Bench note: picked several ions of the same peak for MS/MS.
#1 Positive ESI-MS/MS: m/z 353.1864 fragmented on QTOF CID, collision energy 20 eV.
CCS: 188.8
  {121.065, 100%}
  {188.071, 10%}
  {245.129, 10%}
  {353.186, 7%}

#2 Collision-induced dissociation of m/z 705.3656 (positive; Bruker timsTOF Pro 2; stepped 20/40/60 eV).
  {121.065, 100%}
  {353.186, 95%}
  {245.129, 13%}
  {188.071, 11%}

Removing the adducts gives 352.1791 from 353.1864 as [M+H]+; 352.1792 from 705.3656 as [2M+H]+.
- Which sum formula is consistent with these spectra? C21H24N2O3
- Assign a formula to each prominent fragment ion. from the [2M+H]+ precursor, 353.186 C21H25N2O3+; 245.129 C14H17N2O2+; 188.071 C11H10NO2+; 121.065 C8H9O+
- Enter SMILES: CCN(Cc1ccc(OC)cc1)C(=O)c1cccc(N2CCCC2=O)c1
